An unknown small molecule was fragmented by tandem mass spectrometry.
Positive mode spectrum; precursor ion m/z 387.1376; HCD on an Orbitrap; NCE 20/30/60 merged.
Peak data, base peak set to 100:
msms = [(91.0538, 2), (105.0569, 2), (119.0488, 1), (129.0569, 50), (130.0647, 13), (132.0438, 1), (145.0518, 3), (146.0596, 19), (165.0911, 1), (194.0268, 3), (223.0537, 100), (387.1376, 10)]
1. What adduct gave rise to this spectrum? [M+H]+
2. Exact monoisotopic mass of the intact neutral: 386.1300
3. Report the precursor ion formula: C20H23N2O4S+
4. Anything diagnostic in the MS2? 91.0538 = benzyl/tropylium
5. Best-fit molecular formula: C20H22N2O4S
6. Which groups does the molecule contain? alcohol; sulfonamide; benzene ring; pyridine
7. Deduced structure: CCOc1ccc(C(CO)N(C)S(=O)(=O)c2cccc3cnccc23)cc1
